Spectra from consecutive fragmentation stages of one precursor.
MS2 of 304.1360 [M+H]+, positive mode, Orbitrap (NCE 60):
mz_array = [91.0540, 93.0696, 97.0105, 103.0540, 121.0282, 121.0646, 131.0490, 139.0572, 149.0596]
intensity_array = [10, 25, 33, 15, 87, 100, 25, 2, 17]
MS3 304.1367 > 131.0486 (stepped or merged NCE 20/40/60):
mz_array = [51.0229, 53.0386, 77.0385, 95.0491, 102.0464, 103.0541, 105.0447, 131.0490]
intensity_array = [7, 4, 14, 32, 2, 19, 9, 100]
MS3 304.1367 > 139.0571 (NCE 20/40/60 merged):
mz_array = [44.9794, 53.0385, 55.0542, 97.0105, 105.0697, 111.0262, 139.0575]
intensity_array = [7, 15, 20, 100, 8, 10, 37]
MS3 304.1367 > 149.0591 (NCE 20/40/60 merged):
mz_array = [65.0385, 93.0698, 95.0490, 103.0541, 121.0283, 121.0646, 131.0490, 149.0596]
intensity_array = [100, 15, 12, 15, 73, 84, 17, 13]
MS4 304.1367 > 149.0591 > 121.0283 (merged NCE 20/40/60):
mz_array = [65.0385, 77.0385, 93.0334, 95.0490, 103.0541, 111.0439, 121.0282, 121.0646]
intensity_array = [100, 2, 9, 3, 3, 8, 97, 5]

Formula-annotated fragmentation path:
C17H22NO2S+ -(C8H15NOS)-> C9H7O+
C17H22NO2S+ -(C9H11NO2)-> C8H11S+
C17H22NO2S+ -(C8H13NS)-> C9H9O2+ -(C2H4)-> C7H5O2+
What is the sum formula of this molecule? C17H21NO2S
Annotation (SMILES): CCOc1ccccc1C(=O)NCC(C)(C)c1ccsc1
